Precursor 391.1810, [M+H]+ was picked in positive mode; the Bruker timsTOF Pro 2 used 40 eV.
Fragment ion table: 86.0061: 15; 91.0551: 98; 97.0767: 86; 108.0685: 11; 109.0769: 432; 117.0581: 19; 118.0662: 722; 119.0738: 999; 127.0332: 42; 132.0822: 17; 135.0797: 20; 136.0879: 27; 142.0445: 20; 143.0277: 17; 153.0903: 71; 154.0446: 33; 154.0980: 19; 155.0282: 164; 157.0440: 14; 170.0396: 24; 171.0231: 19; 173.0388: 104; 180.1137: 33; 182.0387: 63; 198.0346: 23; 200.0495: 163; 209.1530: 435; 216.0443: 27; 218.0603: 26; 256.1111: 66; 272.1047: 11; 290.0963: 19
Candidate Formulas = C10H27ClN8O6 (-1.2 ppm), C13H25F3N4O6 (+2.8 ppm), C19H26N4O3S (+3.0 ppm), C10H28Cl2N10O2 (-9.4 ppm); 105 CHNOPSFCl formulas within 10 ppm
Formula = C19H26N4O3S
Diagnostic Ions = 91.0551 = benzyl/tropylium
Smiles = CCC(C)NC(=O)Cn1nc(C)c(S(=O)(=O)N2CCc3ccccc32)c1C
